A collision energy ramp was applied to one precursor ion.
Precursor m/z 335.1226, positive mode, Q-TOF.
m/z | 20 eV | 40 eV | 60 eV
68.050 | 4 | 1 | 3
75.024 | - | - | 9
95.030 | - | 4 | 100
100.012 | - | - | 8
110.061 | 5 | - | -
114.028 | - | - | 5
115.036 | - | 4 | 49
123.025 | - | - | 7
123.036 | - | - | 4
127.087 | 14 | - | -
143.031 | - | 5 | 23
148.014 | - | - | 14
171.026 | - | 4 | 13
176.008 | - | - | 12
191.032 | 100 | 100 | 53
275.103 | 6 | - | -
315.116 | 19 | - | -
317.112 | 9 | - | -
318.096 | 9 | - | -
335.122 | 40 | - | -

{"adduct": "[M+H]+", "fragments": "315.116 C14H17F2N2O4+, 191.032 C8H6F3O2+, 176.008 C7H3F3O2+, 171.026 C8H5F2O2+, 148.014 C6H3F3O+, 143.031 C7H5F2O+, 127.087 C6H11N2O+, 115.036 C6H5F2+", "formula": "C14H17F3N2O4", "smiles": "CCc1occ(C(F)(F)F)c1C(=O)N1CC(O)C(CC(N)=O)C1"}
